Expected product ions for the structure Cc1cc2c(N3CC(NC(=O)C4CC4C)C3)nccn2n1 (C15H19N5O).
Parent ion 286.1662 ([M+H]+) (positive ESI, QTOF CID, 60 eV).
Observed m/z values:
Product m/z  I
187.098  0.253
161.082  0.204
146.071  0.349
144.058  0.148
132.056  0.627
120.056  1.000
119.061  0.314
105.045  0.218
93.045  0.338
92.049  0.160
80.049  0.209
78.034  0.189
Ion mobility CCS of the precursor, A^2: 170.4
